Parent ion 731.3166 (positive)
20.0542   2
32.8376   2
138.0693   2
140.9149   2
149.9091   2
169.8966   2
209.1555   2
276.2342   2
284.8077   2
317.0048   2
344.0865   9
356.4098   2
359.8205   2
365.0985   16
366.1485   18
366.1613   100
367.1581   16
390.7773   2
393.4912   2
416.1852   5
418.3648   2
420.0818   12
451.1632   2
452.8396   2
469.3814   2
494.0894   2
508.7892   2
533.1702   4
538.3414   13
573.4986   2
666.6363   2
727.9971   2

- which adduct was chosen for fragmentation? [2M+H]+
- Assigned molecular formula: C21H20FN3O2
- Calculate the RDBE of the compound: 13
- Putative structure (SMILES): O=C(Cc1n[nH]c(=O)c2ccccc12)N1CCCC1Cc1cccc(F)c1
- Which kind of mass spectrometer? Bruker timsTOF Pro 2
- Which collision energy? 40 eV
- Collision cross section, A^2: 244.9
